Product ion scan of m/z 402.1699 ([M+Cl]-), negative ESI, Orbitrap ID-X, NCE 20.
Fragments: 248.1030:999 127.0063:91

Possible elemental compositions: C16H30FNO7 (-0.4 ppm), C20H33NOS2 (+0.4 ppm), C12H29N7O4S (+0.9 ppm), C20H25N5O2 (-0.9 ppm), C14H31Cl2N7 (-3.5 ppm); 17 CHNOPSFCl formulas within 5 ppm. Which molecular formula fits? C20H25N5O2.
